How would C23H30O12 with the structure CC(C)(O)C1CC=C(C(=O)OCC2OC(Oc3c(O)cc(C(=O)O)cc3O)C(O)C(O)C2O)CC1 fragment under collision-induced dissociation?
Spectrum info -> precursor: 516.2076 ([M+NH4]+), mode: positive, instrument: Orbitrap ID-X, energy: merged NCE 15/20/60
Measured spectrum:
strong (>30%): 93.070 [C7H9+] 149.096 [C10H13O+] 167.107 [C10H15O2+] 311.149 [C16H23O6+] 329.159 [C16H25O7+]
medium (5-30%): 79.054 [C6H7+] 81.033 [C5H5O+] 81.070 [C6H9+] 93.033 [C6H5O+] 111.044 [C6H7O2+] 121.101 [C9H13+] 293.139 [C16H21O5+]
